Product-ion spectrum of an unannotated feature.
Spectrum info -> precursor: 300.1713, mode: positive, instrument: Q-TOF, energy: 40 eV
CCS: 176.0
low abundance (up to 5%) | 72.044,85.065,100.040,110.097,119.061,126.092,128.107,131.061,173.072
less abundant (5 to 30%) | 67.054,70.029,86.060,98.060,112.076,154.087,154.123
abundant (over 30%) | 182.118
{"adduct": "[M+H]+", "formula": "C17H21N3O2", "smiles": "O=C(CCn1cnc2ccccc21)N1CCOC(C2CC2)C1"}
